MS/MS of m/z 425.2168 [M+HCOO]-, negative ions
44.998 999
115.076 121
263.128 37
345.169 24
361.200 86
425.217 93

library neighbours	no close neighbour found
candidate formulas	C10H25F5N10 (+0.6 ppm), C14H29FN6O5 (+0.7 ppm), C19H31F3O4 (+3.0 ppm), C21H32O6 (-3.4 ppm), C17H36N2O3S2 (+4.9 ppm); 19 CHNOPSFCl formulas within 5 ppm
formula	C21H32O6
class	Organoheterocyclic compounds > Naphthofurans
smiles	CCCCCC(=O)OC1C=C2C(=O)OCC2(O)C2(C)CCC(O)C(C)(C)C12
instrument	Orbitrap ID-X
collision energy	20% (normalized)
